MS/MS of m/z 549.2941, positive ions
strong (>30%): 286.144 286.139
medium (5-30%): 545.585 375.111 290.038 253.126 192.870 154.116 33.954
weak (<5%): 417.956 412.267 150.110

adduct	[2M+Na]+
neutral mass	263.1521
formula	C15H21NO3
groups	amide; furan
smiles	CC(C)c1occc1C(=O)N1CC(C2CCOC2)C1
name	3-(oxolan-3-yl)-1-[2-(propan-2-yl)furan-3-carbonyl]azetidine
instrument	Bruker timsTOF Pro 2
collision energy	40 eV
ccs	286.9
